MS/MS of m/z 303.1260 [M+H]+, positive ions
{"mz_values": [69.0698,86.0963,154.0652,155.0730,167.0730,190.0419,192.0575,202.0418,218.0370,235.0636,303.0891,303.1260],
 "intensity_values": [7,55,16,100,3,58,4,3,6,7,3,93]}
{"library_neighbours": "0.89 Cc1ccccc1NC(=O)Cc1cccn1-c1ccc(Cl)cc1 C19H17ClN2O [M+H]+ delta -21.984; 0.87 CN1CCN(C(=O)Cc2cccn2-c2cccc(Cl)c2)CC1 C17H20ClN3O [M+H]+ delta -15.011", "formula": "C17H19ClN2O", "precursor_ion": "C17H20ClN2O+", "smiles": "O=C(Cc1cccn1-c1ccc(Cl)cc1)NC1CCCC1", "name": "2-[1-(4-chlorophenyl)-1H-pyrrol-2-yl]-N-cyclopentylacetamide", "instrument": "Orbitrap ID-X", "collision_energy": "stepped or merged NCE 15/20/30/60"}
